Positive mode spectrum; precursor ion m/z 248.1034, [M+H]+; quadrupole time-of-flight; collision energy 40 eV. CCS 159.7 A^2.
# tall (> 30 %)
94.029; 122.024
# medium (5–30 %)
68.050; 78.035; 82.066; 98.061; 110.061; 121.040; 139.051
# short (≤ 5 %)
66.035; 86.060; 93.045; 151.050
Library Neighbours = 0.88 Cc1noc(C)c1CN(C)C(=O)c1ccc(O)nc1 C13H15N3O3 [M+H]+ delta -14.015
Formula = C12H13N3O3
Precursor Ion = C12H14N3O3+
Fragments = 139.051 C6H7N2O2+, 122.024 C6H4NO2+, 121.040 C6H5N2O+, 110.061 C6H8NO+, 94.029 C5H4NO+, 82.066 C5H8N+, 78.035 C5H4N+, 68.050 C4H6N+
Groups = amide; pyridine
Smiles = Cc1noc(C)c1CNC(=O)c1ccc(O)nc1
